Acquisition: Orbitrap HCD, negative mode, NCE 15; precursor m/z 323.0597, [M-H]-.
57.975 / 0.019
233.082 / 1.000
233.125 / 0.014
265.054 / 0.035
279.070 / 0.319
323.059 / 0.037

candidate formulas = C9H15F3O9 (+0.5 ppm), C16H12N4O2S (-3.5 ppm), C9H19Cl2FN2O5 (+4.5 ppm); 46 CHNOPSFCl formulas within 5 ppm
formula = C16H12N4O2S
precursor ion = C16H11N4O2S-
smiles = O=C(O)CSc1nnc2n(-c3ccccc3)c3ccccc3n12
